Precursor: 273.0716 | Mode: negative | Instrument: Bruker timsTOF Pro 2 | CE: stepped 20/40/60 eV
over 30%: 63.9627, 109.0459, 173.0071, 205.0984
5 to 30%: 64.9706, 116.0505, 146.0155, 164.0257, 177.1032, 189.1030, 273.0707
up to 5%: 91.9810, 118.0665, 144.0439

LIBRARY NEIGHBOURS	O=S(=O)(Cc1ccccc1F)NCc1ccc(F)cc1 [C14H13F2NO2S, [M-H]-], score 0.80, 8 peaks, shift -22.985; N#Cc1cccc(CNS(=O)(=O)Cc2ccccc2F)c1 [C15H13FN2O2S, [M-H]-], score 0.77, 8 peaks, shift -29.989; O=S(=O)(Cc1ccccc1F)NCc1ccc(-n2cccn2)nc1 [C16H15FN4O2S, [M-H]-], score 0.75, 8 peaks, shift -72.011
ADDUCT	[M-H]-
NEUTRAL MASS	274.0787
CANDIDATE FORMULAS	C11H15FN2O3S (+0.5 ppm), C13H19ClO2S (-2.0 ppm), C13H16ClFO3 (+6.1 ppm), C7H14F3N4O2P (-6.5 ppm), C11H18ClF3S (+6.9 ppm); 41 CHNOPSFCl formulas within 10 ppm
FORMULA	C11H15FN2O3S
FRAGMENTS	146.0155 C4H6N2O2S-; 109.0459 C7H6F-; 63.9627 O2S-
SMILES	CCNC(=O)CNS(=O)(=O)Cc1ccccc1F
